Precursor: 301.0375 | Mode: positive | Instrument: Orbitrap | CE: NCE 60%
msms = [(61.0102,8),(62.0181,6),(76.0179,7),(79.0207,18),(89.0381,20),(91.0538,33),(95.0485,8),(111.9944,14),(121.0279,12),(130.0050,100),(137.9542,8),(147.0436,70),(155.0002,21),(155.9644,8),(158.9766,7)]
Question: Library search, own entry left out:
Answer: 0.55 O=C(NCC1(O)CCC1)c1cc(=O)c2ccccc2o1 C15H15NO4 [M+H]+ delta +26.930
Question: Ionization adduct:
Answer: [M+H]+
Question: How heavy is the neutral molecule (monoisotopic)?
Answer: 300.0302
Question: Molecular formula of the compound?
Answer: C15H9ClN2O3
Question: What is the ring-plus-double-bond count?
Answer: 12
Question: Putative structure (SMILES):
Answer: O=C(Nc1ccc(Cl)cn1)c1cc(=O)c2ccccc2o1
